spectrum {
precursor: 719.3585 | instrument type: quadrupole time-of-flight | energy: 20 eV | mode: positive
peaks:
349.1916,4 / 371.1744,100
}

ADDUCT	[2M+Na]+
FORMULA	C22H24N2O2
